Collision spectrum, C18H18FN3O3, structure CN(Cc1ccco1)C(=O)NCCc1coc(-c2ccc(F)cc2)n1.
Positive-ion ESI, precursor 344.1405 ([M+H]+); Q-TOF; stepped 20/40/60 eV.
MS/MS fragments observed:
81.035, 0.64
112.077, 0.10
122.041, 0.20
135.061, 0.17
162.072, 0.10
190.067, 0.17
233.073, 1.00
258.093, 0.05
287.120, 0.13
313.100, 0.19
344.142, 0.09
CCS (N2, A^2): 177.6
